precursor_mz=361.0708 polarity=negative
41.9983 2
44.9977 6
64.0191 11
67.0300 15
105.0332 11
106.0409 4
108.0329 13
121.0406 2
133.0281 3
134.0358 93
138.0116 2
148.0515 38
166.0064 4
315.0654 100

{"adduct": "[M+HCOO]-", "formula": "C15H13ClN4O2", "smiles": "O=C(Cn1ccn2nccc2c1=O)NCc1ccc(Cl)cc1", "instrument": "Orbitrap ID-X, MSn scans merged into one pseudo-MS2", "collision_energy": "merged NCE 15/20/40/60"}
